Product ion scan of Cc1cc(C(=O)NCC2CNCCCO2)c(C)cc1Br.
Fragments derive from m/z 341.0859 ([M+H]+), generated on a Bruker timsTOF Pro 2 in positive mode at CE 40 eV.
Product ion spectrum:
Mid-size peaks (5-30%): 114.0915; 104.0623
Big peaks (>30%): 210.9757; 182.9812
